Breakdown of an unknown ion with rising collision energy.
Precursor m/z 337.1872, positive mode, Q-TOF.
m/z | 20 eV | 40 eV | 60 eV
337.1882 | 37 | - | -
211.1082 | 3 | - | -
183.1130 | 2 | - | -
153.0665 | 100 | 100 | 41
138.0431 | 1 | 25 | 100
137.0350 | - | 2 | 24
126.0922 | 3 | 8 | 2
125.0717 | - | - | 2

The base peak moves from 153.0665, C7H9N2O2+, at the lowest energy to 138.0431, C6H6N2O2+, at the highest.
Question: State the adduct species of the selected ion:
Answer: [M+H]+
Question: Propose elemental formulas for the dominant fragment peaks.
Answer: 153.0665 C7H9N2O2+; 138.0431 C6H6N2O2+; 137.0350 C6H5N2O2+
Question: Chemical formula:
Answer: C16H24N4O4
Question: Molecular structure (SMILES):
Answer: CNC(=O)C12CCOCC1CN(C(=O)c1c(C)nn(C)c1OC)C2
